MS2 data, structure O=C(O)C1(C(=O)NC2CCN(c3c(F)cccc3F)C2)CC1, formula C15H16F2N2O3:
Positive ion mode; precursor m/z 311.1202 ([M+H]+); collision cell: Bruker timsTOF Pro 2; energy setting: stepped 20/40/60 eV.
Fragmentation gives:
311.1217(100%) "C15H17F2N2O3+" / 182.0784(52%) "C10H10F2N+" / 140.0315(36%) "C7H4F2N+" / 142.0472(15%) "C7H6F2N+" / 113.0229(7%) "C5H5O3+" / 225.0842(6%) "C11H11F2N2O+" / 120.0254(6%) / 148.0316(4%) / 180.0630(4%) "C10H8F2N+" / 95.0137(4%) / 293.1109(3%) "C15H15F2N2O2+" / 95.0301(3%)
Ion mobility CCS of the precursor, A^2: 165.9
